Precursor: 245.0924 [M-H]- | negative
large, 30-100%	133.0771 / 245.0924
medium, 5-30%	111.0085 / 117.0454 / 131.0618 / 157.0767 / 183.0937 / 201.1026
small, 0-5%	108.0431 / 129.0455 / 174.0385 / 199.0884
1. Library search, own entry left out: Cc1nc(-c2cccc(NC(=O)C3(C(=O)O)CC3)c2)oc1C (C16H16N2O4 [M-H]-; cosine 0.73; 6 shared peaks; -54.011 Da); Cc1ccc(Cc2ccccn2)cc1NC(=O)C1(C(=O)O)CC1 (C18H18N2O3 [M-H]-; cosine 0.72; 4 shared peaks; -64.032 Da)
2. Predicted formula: C13H14N2O3
3. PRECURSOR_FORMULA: C13H13N2O3-
4. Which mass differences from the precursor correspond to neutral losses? CO2 (carbon dioxide) to 201.1026
5. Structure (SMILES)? O=C(O)C1CC1C(=O)N1CCNc2ccccc21
6. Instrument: Bruker timsTOF Pro 2
7. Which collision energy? 20 eV
8. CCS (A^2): 170.8
